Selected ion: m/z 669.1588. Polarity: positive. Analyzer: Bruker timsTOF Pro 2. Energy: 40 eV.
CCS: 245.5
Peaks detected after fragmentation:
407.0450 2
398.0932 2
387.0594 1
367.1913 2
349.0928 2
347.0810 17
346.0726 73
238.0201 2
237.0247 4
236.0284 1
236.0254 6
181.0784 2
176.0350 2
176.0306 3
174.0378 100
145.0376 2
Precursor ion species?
[2M+Na]+
What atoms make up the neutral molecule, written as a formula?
C16H13N5OS
What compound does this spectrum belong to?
8-[({1-[(furan-2-yl)methyl]-1H-1,2,3,4-tetrazol-5-yl}sulfanyl)methyl]quinoline
Compound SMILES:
c1coc(Cn2nnnc2SCc2cccc3cccnc23)c1
